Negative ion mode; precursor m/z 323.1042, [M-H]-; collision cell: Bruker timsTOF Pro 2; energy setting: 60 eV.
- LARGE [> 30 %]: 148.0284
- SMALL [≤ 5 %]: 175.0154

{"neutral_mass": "324.1110", "precursor_ion": "C18H15N2O4-", "fragments": "148.0284 C7H4N2O2-", "formula": "C18H16N2O4", "rdbe": "12", "groups": "amide; benzene ring", "smiles": "O=C(Nc1ccc2oc(=O)[nH]c2c1)c1ccccc1OCC1CC1"}
